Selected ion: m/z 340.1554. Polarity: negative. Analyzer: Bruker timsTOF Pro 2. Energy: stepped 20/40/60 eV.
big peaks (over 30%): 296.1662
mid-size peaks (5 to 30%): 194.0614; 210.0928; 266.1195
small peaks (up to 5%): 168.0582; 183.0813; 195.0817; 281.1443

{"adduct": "[M-H]-", "candidate_formulas": "C20H23NO4 (-0.1 ppm), C12H27N3O6S (+1.8 ppm), C10H21F6N5O (-6.9 ppm), C12H28ClN5O2S (-7.5 ppm); 42 CHNOPSFCl formulas within 10 ppm", "formula": "C20H23NO4", "fragments": "296.1662 C19H22NO2-; 266.1195 C17H16NO2-; 210.0928 C14H12NO-", "smiles": "COc1ccccc1-c1ccc(C(C)NC(=O)C(C)(C)C(=O)O)cc1", "name": "2-[(1-{2'-methoxy-[1,1'-biphenyl]-4-yl}ethyl)carbamoyl]-2,2-dimethylacetic acid"}
